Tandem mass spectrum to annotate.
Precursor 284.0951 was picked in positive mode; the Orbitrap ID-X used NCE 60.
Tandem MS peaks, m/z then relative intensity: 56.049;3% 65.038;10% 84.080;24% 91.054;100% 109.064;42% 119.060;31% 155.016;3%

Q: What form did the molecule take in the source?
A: [M+H]+
Q: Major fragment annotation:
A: 91.054 C7H7+; 84.080 C5H10N+; 65.038 C5H5+
Q: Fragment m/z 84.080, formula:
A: C5H10N+
Q: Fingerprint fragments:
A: 84.080 = tetrahydropyridinium (piperidine type)
Q: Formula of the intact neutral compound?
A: C13H17NO4S
Q: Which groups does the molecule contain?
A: carboxylic acid; sulfonamide; benzene ring; piperidine
Q: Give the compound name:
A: 1-(Toluene-4-sulfonyl)-piperidine-2-carboxylic acid
Q: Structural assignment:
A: Cc1ccc(S(=O)(=O)N2CCCCC2C(=O)O)cc1
